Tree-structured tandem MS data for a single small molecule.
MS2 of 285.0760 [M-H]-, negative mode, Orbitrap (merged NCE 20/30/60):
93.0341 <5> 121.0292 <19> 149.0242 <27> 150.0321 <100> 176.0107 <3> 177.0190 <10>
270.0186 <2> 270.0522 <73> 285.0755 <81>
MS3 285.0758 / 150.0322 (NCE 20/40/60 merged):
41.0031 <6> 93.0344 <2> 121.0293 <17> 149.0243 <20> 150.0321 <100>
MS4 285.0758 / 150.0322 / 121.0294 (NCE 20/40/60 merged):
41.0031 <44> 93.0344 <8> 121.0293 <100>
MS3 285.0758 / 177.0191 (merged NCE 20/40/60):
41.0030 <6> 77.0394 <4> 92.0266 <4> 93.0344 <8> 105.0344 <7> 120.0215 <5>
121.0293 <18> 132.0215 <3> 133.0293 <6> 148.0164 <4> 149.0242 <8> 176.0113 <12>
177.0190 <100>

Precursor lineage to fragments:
C16H13O5-, minus C8H7O2 gives C8H6O3-, minus CHO gives C7H5O2-
C16H13O5-, minus C7H8O gives C9H5O4-
{"formula": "C16H14O5", "np_class": "Shikimates and Phenylpropanoids / Flavonoids", "smiles": "COc1c(C=CC(=O)c2ccc(O)cc2)ccc(O)c1O", "name": "Licochalcone B"}
